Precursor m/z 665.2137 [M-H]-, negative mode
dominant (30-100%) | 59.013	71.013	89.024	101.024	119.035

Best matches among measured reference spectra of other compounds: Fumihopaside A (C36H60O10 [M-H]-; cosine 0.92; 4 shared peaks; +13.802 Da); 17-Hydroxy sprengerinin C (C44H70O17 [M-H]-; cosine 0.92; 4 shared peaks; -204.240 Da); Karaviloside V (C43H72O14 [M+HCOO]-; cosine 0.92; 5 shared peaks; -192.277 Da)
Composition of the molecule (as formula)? C24H42O21
Which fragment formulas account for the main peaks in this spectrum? 119.035 C4H7O4-; 101.024 C4H5O3-; 89.024 C3H5O3-; 71.013 C3H3O2-; 59.013 C2H3O2-
How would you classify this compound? Carbohydrates and carbohydrate conjugates
Natural-product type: Carbohydrates / Saccharides
Which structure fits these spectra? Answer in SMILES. OCC1OC(OCC2OC(OCC3OC(OCC4OC(O)C(O)C(O)C4O)C(O)C(O)C3O)C(O)C(O)C2O)C(O)C(O)C1O
Name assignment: Isomaltotetraose
In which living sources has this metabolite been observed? Lentinula edodes
MS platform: Orbitrap ID-X
Collision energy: 60% (normalized)
